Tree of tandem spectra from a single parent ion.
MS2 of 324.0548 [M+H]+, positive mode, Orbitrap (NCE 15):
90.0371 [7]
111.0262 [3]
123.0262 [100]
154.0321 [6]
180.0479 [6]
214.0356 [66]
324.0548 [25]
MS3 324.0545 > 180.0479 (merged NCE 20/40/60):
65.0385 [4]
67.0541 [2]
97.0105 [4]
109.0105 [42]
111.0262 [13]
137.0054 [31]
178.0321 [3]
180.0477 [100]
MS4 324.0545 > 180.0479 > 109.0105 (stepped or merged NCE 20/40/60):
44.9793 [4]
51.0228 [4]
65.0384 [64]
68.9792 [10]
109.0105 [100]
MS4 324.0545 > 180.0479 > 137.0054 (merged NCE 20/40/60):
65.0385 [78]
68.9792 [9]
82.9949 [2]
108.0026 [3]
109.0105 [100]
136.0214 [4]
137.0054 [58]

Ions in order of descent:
C15H18NOS3+ -(C6H8S2)-> C9H10NOS+ -(C3H5NO)-> C6H5S+
C15H18NOS3+ -(C6H8S2)-> C9H10NOS+ -(C2H5N)-> C7H5OS+
Formula	C15H17NOS3
Smiles	O=C(Cc1cccs1)N1CCSC(c2cccs2)CC1
